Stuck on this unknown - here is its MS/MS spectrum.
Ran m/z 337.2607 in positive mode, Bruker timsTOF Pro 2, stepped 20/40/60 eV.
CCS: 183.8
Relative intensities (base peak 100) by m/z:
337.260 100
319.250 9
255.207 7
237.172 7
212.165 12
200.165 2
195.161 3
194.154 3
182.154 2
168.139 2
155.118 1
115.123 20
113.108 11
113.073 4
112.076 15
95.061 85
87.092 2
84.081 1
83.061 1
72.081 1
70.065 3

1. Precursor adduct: [M+H]+
2. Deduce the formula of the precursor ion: C18H33N4O2+
3. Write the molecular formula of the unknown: C18H32N4O2
4. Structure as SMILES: Cn1ccnc1CN1CCCN(C(=O)CC(O)CC(C)(C)C)CC1
